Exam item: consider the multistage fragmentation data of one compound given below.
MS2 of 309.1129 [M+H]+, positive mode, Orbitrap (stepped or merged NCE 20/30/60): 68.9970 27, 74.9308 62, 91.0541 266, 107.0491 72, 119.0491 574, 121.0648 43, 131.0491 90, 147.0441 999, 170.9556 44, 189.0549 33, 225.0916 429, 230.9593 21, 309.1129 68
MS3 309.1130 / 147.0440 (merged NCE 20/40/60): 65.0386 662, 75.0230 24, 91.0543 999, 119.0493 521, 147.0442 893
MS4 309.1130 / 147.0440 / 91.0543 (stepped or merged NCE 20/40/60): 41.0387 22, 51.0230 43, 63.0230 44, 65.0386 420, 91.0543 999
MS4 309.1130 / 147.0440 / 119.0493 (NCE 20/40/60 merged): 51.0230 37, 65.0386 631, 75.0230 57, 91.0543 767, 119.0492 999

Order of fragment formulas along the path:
C19H17O4+, minus C10H10O2 gives C9H7O2+, minus C2O2 gives C7H7+
C19H17O4+, minus C10H10O2 gives C9H7O2+, minus CO gives C8H7O+
Formula: C19H16O4
Canonical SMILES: c1cc(C=CC(=O)CC(=O)C=Cc2ccc(O)cc2)ccc1O
Compound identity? Bisdemethoxycurcumin
